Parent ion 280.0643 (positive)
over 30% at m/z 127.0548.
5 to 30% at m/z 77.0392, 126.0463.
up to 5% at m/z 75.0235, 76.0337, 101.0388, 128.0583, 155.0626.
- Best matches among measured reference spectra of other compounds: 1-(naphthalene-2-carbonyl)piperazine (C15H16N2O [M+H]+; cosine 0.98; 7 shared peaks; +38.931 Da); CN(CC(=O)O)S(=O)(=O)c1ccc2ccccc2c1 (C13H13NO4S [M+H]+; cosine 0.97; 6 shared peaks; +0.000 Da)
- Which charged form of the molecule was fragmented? [M+H]+
- Monoisotopic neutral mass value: 279.0565
- Best-fit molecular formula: C13H13NO4S
- Which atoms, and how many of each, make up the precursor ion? C13H14NO4S+
- Major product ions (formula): 127.0548 C10H7+, 126.0463 C10H6+, 77.0392 C6H5+
- 2D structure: O=S(=O)(NC(C)C(=O)O)c1ccc2ccccc2c1
- What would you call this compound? (2R)-2-(naphthalene-2-sulfonamido)propanoic acid
- Which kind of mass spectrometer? Bruker timsTOF Pro 2
- Collision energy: 60 eV
- Collision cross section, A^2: 226.4
